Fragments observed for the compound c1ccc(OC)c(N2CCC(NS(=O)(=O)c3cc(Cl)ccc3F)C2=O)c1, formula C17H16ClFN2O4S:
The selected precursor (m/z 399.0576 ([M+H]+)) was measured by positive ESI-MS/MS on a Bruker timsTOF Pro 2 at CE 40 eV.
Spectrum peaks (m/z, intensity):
# INTENSE (30-100%)
136.076 [C8H10NO+], 121.053
# MODERATE (5-30%)
120.045 [C7H6NO+], 135.068, 162.092
# FAINT (0-5%)
176.957 [C6H3ClFOS+], 134.060 [C8H8NO+], 173.071 [C10H9N2O+]
